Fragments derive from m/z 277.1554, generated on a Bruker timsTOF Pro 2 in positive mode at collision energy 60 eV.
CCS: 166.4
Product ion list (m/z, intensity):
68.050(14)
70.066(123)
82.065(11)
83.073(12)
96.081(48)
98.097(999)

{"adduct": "[M+H]+", "candidate_formulas": "C15H20N2O3 (+2.6 ppm), C13H25O4P (-3.3 ppm), C10H21ClN6O (+5.7 ppm), C13H17FN6 (-6.3 ppm), C15H23ClF2 (+9.0 ppm); 14 CHNOPSFCl formulas within 10 ppm", "formula": "C15H20N2O3", "smiles": "Cc1ccc(NC(=O)C2CCCCN2C)cc1C(=O)O"}
